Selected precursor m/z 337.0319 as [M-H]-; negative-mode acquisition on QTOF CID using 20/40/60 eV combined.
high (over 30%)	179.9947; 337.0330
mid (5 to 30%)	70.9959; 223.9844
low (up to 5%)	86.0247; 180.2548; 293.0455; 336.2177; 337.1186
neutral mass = 338.0395
formula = C14H14N2O4S2
fragments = 179.9947 C8H6NS2-
groups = carboxylic acid; amide; morpholine; thiophene; thiazole
smiles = Cc1nc(-c2cccs2)sc1C(=O)N1CCOC(C(=O)O)C1
